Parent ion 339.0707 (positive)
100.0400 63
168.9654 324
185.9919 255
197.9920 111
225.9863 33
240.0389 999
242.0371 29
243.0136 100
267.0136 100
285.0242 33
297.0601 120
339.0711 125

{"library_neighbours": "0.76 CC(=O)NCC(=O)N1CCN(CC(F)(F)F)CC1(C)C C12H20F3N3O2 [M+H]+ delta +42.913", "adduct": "[M+H]+", "neutral_mass": "338.0630", "formula": "C15H19BrN2O2", "precursor_ion": "C15H20BrN2O2+", "fragments": "240.0389 C11H15BrN+; 185.9919 C7H9BrN+; 168.9654 C7H6Br+", "groups": "amide; benzene ring; aryl bromide", "smiles": "CC(=O)NCC(=O)N(Cc1cccc(Br)c1)CC1CC1", "name": "N-[(3-bromophenyl)methyl]-N-(cyclopropylmethyl)-2-acetamidoacetamide", "instrument": "Bruker timsTOF Pro 2", "collision_energy": "20 eV", "ccs": "168.8"}
